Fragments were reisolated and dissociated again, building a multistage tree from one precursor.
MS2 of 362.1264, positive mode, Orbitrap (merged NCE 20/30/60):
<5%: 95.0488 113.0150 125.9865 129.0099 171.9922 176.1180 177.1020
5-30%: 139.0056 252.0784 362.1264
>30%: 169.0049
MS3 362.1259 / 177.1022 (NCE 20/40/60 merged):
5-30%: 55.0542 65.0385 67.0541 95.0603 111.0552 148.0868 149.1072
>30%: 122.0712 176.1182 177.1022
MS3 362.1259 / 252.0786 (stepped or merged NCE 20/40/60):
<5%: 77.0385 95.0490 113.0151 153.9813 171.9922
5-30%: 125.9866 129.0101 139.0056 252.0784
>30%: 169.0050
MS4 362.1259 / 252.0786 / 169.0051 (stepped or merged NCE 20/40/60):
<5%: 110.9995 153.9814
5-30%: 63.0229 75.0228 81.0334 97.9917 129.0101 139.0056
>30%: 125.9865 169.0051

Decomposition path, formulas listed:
C18H21ClN3O3+, minus C8H8ClNO2 gives C10H13N2O+
C18H21ClN3O3+, minus C5H6N2O gives C13H15ClNO2+, minus C5H9N gives C8H6ClO2+
Ion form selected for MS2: [M+H]+. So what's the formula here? C18H20ClN3O3. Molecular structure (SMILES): COc1ccc(Cl)cc1C(=O)N1CCC(COc2ccc(C)nn2)C1. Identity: 3-{[1-(5-chloro-2-methoxybenzoyl)pyrrolidin-3-yl]methoxy}-6-methylpyridazine.
